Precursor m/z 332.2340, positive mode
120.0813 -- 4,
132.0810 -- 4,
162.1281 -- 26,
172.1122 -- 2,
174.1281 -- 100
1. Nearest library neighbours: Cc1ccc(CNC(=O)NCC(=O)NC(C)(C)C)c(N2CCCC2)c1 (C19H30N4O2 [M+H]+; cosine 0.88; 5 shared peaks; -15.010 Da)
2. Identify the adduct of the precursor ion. [M+H]+
3. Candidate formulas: C19H29N3O2 (+2.3 ppm), C17H34NO3P (-2.7 ppm), C16H33N3O2S (-7.9 ppm), C16H30F5N (-9.4 ppm), C17H28F3N3 (+9.6 ppm); 14 CHNOPSFCl formulas within 10 ppm
4. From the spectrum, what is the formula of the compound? C19H29N3O2
5. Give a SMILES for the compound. Cc1ccc(CNC(=O)NC2CCC(O)CC2)c(N2CCCC2)c1
6. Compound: 1-(4-hydroxycyclohexyl)-3-{[4-methyl-2-(pyrrolidin-1-yl)phenyl]methyl}urea
7. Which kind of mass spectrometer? Bruker timsTOF Pro 2
8. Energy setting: 40 eV
9. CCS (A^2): 188.9
